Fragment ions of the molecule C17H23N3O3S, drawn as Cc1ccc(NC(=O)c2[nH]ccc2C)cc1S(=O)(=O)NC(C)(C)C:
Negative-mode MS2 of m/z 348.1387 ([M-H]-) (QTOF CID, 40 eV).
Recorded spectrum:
- intense (>30%): 241.102
- moderate (5-30%): 136.043,161.109,169.021,185.039,212.096
- faint (<5%): 80.050,225.071,267.082,305.133,348.138
